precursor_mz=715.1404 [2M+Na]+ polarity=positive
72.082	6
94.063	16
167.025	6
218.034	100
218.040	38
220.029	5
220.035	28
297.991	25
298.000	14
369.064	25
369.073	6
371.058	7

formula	C14H19ClN2O4S
fragments	218.034 C10H10ClNNaO+, 167.025 C5H8N2NaOS+, 94.063 C4H9NNa+, 72.082 C4H10N+
smiles	O=C(O)C(CNS(=O)(=O)N1CCCC1)Cc1ccc(Cl)cc1
instrument	Bruker timsTOF Pro 2
collision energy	60 eV
ccs	252.5
